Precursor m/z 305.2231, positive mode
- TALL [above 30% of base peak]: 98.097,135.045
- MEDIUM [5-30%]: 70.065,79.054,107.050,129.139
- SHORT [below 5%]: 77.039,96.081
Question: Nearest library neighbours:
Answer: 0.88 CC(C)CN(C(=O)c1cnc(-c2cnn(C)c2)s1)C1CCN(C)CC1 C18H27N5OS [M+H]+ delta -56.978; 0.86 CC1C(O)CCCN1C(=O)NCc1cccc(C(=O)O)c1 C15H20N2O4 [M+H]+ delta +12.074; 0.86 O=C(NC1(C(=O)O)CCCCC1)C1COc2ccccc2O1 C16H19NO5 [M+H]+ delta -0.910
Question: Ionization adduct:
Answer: [M+H]+
Question: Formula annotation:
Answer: C18H28N2O2
Question: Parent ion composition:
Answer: C18H29N2O2+
Question: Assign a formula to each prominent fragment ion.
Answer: 135.045 C8H7O2+; 129.139 C7H17N2+; 107.050 C7H7O+; 98.097 C6H12N+; 79.054 C6H7+; 77.039 C6H5+; 70.065 C4H8N+
Question: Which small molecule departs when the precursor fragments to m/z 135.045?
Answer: C10H22N2
Question: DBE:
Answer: 6
Question: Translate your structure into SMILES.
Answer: CC(C)Oc1ccccc1CC(=O)N(C)C1CCN(C)CC1
Question: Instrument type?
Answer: Bruker timsTOF Pro 2
Question: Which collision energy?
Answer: 40 eV
Question: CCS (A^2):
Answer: 174.6
